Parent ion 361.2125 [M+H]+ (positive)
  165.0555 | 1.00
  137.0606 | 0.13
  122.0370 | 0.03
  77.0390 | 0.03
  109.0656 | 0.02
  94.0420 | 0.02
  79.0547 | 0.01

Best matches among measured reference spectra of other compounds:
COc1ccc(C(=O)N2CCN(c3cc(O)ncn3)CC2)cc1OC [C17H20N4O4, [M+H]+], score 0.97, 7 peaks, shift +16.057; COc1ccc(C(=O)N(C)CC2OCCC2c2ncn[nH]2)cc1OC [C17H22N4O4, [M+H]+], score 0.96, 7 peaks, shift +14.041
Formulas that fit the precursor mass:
C20H28N2O4 (+0.9 ppm), C15H28F4N2O3 (+4.5 ppm), C18H25FN6O (-6.0 ppm); 40 CHNOPSFCl formulas within 10 ppm
So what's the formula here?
C20H28N2O4
Which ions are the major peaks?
165.0555 C9H9O3+; 137.0606 C8H9O2+; 122.0370 C7H6O2+
Can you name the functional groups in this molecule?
amide; methoxy; benzene ring; piperidine
Top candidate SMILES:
COc1ccc(C(=O)N2CCC(NC(=O)C(C)C3CC3)CC2)cc1OC
Which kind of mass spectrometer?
Bruker timsTOF Pro 2
Energy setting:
40 eV
Collision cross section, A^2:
193.3
